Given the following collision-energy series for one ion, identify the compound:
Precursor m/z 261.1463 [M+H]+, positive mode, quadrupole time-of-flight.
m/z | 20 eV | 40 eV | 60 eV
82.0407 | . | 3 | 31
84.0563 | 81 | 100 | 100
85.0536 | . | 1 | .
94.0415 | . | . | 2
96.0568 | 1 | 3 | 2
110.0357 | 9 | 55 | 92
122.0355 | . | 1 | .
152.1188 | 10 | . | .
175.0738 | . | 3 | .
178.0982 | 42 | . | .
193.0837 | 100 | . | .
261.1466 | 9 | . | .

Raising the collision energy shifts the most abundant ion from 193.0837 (C7H9N6O+) to 84.0563 (C3H6N3+).
1. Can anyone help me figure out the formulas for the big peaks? 193.0837 C7H9N6O+, 178.0982 C9H12N3O+, 152.1188 C8H14N3+, 110.0357 C4H4N3O+, 84.0563 C3H6N3+, 82.0407 C3H4N3+
2. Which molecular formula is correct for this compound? C12H16N6O
3. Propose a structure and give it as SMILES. c1cnn(C(C)C2CC2)c1NC(=O)Nc1cc[nH]n1
4. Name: 3-[1-(1-cyclopropylethyl)-1H-pyrazol-5-yl]-1-(1H-pyrazol-3-yl)urea
